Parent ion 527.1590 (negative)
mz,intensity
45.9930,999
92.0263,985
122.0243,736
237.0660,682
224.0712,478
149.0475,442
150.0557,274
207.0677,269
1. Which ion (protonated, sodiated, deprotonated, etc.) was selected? [M+Cl]-
2. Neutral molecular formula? C27H28N2O7
3. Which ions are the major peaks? 237.0660 C14H9N2O2-, 150.0557 C8H8NO2-, 122.0243 C6H4NO2-, 45.9930 NO2-
4. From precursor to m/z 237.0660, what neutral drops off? C13H19ClO5
5. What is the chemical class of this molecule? Organoheterocyclic compounds > Pyridines and derivatives > Hydropyridines
6. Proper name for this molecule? cilnidipine
7. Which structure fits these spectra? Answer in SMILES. COCCOC(=O)C1=C(C)NC(C)=C(C(=O)OCC=Cc2ccccc2)C1c1cccc([N+](=O)[O-])c1
8. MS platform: Orbitrap ID-X
9. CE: NCE 60
